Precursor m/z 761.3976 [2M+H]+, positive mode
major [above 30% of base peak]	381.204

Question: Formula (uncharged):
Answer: C20H24N6O2
Question: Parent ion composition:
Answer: C40H49N12O4+
Question: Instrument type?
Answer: Bruker timsTOF Pro 2
Question: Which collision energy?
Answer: 40 eV
Question: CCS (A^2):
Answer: 261.7
